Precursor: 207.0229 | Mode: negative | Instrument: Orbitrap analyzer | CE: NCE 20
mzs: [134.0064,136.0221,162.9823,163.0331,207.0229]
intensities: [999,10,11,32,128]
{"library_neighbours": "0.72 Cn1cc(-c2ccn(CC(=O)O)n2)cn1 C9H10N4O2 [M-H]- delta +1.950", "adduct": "[M-H]-", "formula": "C9H8N2O2S", "fragments": "163.0331 C8H7N2S-; 134.0064 C7H4NS-", "groups": "carboxylic acid; benzene ring; thiazole", "smiles": "O=C(O)CNc1nc2ccccc2s1"}
